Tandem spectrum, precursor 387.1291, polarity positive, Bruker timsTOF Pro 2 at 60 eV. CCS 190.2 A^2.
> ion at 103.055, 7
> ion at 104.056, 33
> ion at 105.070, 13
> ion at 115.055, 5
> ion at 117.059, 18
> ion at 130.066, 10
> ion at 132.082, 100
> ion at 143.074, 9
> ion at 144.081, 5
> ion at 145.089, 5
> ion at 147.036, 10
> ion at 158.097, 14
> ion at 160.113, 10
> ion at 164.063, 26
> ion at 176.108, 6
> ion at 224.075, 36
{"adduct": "[M+H]+", "neutral_mass": "386.1213", "formula": "C19H19FN4O2S", "rdbe": "12", "smiles": "CC(Nc1ncnc2c(F)cccc12)c1ccc(N2CCCS2(=O)=O)cc1"}
